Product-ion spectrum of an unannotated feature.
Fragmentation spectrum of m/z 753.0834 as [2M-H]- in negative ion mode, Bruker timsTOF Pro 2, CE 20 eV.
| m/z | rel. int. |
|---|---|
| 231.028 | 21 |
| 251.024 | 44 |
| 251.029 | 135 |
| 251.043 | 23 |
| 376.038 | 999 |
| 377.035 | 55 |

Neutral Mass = 377.0457
Precursor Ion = C28H21F8N6O6S2-
Formula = C14H11F4N3O3S
Rdbe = 9
Groups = amide; imide; urea; benzene ring; thiazole; trifluoromethyl; aryl fluoride
Smiles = O=C(Cn1c(-c2ccccc2F)csc1=O)NC(=O)NCC(F)(F)F
